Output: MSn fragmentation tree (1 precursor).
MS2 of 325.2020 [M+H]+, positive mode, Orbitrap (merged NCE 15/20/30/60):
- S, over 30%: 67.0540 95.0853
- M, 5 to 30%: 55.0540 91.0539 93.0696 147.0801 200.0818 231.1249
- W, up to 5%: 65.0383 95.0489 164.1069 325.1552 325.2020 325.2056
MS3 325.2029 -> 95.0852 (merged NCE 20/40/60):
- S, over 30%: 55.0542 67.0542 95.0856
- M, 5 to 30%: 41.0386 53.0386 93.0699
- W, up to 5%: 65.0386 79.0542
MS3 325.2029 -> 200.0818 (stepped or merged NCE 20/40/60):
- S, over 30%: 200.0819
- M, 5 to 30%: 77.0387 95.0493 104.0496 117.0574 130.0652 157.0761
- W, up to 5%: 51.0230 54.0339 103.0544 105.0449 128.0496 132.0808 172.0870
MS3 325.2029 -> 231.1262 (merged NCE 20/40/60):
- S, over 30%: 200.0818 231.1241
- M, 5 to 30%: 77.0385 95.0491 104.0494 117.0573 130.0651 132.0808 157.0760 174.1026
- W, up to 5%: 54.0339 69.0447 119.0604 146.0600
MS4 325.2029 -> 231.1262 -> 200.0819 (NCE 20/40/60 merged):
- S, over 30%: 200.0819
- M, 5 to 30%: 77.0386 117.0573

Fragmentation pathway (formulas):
C19H25N4O+ -(C12H14N4O)-> C7H11+
C19H25N4O+ -(C8H15N)-> C11H10N3O+
FORMULA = C19H24N4O
SMILES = Cc1cn(-c2ccccc2)nc1NC(=O)N(C)C(C1CC1)C1CC1
